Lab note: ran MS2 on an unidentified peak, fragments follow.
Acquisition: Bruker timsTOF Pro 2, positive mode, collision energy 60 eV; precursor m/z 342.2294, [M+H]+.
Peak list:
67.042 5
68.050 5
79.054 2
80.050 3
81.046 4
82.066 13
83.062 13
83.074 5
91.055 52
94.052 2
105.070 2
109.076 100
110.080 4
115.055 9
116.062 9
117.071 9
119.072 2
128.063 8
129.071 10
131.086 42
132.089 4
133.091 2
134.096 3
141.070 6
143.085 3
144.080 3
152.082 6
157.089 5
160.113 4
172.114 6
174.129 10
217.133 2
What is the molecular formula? C19H27N5O. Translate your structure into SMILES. Cn1nccc1C(C)NC(=O)NCC1CN(C)CC1c1ccccc1.
